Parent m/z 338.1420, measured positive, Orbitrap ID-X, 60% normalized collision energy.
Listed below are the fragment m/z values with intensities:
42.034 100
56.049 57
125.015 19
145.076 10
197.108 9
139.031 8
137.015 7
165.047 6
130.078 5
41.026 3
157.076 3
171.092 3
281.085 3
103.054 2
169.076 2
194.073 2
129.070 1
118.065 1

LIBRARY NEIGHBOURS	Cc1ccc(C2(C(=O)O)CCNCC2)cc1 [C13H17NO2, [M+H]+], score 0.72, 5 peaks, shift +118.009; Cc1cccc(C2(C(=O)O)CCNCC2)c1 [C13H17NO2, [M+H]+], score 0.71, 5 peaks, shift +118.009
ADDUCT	[M+H]+
NEUTRAL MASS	337.1346
CANDIDATE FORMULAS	C20H20ClN3 (+0.4 ppm), C10H23N7O2S2 (-2.2 ppm), C14H24FNO5S (-3.6 ppm), C12H23F4NO3S (+3.7 ppm); 25 CHNOPSFCl formulas within 5 ppm
FORMULA	C20H20ClN3
PRECURSOR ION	C20H21ClN3+
FRAGMENTS	125.015 C7H6Cl+; 56.049 C3H6N+; 42.034 C2H4N+
DIAGNOSTIC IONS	125.015 = chlorobenzyl
CLASS	Diphenylmethanes
GROUPS	secondary amine; benzene ring; piperidine; pyrazole; aryl chloride
SMILES	Clc1ccc(C2(c3ccc(-c4cn[nH]c4)cc3)CCNCC2)cc1
